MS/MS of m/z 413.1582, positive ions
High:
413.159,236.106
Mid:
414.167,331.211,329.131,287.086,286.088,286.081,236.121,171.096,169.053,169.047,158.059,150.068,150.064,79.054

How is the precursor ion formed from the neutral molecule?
[M+Na]+
Neutral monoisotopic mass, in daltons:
390.1692
Formula:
C22H22N4O3
Which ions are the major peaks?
236.106 C16H14NO+, 150.068 C7H8N3O+, 150.064 C5H9N3NaO+, 79.054 C6H7+
Lost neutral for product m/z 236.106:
C6H8N3NaO2
Canonical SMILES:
N(C(=O)C(Cc1ccccc1)N1Cc2ccccc2C1=O)C(C)c1nc(C)no1
Instrument:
Bruker timsTOF Pro 2
CE:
40 eV
CCS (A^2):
196.0
